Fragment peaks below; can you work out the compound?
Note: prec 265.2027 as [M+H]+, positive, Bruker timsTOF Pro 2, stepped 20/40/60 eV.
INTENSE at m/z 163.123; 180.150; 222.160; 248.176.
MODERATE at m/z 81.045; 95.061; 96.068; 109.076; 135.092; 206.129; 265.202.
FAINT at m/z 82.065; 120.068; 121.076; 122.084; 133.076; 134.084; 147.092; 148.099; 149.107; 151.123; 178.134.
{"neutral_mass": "264.1950", "precursor_ion": "C14H25N4O+", "fragments": "248.176 C14H22N3O+, 222.160 C12H20N3O+, 163.123 C10H15N2+", "neutral_losses": "H3N (ammonia) to 248.176", "formula": "C14H24N4O", "rdbe": "5", "groups": "amide, primary amine, piperidine, imidazole", "smiles": "CC(N)CC(=O)N1CCC(Cc2nccn2C)CC1"}
